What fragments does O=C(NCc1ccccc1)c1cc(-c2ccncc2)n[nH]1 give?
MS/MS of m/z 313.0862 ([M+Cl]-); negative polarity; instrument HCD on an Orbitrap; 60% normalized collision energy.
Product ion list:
mz,intensity
40.0188,31
65.0139,24
103.0297,35
144.0561,100
